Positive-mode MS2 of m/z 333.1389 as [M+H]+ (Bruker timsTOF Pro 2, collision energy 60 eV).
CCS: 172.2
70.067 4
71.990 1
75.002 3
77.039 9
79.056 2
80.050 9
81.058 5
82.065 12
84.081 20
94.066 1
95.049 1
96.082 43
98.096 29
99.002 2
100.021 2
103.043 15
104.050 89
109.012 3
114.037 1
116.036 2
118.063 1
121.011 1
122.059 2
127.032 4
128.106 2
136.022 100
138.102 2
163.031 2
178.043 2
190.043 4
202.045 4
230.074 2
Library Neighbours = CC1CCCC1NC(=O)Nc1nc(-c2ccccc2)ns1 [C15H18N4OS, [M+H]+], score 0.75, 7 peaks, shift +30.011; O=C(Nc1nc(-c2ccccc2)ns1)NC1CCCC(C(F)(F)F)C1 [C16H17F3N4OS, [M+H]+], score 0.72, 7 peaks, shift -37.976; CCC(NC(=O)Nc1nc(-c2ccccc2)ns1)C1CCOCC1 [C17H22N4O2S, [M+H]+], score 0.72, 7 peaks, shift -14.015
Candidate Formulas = C16H20N4O2S (+2.8 ppm), C10H23Cl2FN6O (+6.6 ppm), C16H17FN4O3 (+9.5 ppm); 64 CHNOPSFCl formulas within 10 ppm
Formula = C16H20N4O2S
Fragments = 104.050 C7H6N+, 98.096 C6H12N+, 96.082 C6H10N+, 84.081 C5H10N+, 82.065 C5H8N+, 81.058 C5H7N+, 80.050 C5H6N+, 77.039 C6H5+
Smiles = COCC(=O)N1CCC(Nc2nc(-c3ccccc3)ns2)CC1
